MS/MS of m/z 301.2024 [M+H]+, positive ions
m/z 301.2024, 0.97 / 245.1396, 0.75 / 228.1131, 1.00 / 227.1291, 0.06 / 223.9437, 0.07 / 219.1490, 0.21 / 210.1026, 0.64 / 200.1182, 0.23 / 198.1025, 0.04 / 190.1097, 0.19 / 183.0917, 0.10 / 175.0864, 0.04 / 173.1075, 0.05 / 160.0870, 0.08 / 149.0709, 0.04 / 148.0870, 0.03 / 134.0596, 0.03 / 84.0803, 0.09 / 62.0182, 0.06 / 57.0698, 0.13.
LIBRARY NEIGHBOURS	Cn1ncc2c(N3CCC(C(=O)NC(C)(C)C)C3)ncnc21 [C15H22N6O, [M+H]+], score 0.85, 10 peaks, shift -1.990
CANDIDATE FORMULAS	C17H24N4O (+0.4 ppm), C17H32S2 (+1.9 ppm), C12H24F4N4 (+4.7 ppm), C16H28O5 (+4.8 ppm); 6 CHNOPSFCl formulas within 5 ppm
FORMULA	C17H24N4O
DIAGNOSTIC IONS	57.0698 = butyl cation
RDBE	8
GROUPS	amide; nitrile; pyridine; pyrrolidine
SMILES	Cc1cc(C)c(C#N)c(N2CCC(C(=O)NC(C)(C)C)C2)n1
INSTRUMENT	Orbitrap ID-X
COLLISION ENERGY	stepped or merged NCE 20/30/60
